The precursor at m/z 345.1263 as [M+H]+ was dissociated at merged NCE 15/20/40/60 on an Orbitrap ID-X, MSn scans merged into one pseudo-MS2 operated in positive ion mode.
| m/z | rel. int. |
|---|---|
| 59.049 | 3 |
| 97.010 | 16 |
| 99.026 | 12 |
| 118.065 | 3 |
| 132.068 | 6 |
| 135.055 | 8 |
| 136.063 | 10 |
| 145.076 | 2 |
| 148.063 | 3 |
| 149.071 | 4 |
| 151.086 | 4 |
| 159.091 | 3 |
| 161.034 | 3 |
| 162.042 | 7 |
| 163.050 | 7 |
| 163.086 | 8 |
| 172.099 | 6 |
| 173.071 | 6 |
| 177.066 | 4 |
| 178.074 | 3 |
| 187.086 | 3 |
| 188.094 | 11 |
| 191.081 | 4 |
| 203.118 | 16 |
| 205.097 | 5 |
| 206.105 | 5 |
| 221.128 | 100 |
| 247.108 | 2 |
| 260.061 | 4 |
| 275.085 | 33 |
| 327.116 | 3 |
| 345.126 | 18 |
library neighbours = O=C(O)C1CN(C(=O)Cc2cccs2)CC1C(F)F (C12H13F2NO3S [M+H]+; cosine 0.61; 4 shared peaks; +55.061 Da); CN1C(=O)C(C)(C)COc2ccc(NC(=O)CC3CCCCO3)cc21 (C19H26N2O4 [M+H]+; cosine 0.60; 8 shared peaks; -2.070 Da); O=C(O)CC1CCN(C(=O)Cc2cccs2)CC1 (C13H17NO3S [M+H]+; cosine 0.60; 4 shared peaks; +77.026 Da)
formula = C18H20N2O3S
groups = amide, lactam, benzene ring, thiophene
smiles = CN1C(=O)C(C)(C)COc2ccc(NC(=O)Cc3cccs3)cc21
